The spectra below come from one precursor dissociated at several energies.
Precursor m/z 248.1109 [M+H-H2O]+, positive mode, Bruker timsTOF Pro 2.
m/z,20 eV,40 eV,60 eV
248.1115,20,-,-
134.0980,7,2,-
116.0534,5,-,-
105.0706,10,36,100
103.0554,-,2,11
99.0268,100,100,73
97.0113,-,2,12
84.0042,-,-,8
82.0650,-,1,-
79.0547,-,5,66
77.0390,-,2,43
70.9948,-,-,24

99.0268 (C5H7S+) rules the low-energy spectrum, and 105.0706 (C8H9+) rules the high-energy one.
- Give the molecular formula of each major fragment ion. 105.0706 C8H9+; 103.0554 C8H7+; 99.0268 C5H7S+; 97.0113 C5H5S+; 79.0547 C6H7+; 77.0390 C6H5+; 70.9948 C3H3S+
- Neutral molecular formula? C14H19NO2S
- Please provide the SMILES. Cc1ccc(CC(=O)NCC2(O)CCSC2)cc1
